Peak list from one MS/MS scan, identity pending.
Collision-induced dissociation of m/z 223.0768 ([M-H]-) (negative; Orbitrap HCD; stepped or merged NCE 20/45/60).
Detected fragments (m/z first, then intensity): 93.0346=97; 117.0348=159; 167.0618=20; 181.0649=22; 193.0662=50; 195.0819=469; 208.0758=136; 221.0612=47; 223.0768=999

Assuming [M-H]-, subtracting the adduct gives 223.0768 + 1.0073 = 224.0841 Da for the neutral.
Candidate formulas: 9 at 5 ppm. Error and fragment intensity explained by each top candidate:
C7H14ClFN4O +0.3 ppm, 73%
C6H14FN4O2P +1.1 ppm, 82%
C15H12O2 +1.5 ppm, 82%
C5H10F2N6O2 +3.3 ppm, 82%
C12H13FO3 -3.6 ppm, 26%
Tied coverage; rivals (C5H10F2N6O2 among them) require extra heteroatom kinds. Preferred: C15H12O2, +1.5 ppm, RDBE 10.
Annotated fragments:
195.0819 C14H11O-, loss of carbon monoxide (CO)
117.0348 C8H5O-, loss of C7H6O
93.0346 C6H5O-, loss of C9H6O
Fragmentation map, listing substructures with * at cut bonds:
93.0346 *c1ccccc1O
Classify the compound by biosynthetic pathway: Shikimates and Phenylpropanoids; Flavonoids
On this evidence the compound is 2'-Hydroxychalcone (C15H12O2), SMILES O=C(C=Cc1ccccc1)c1ccccc1O.
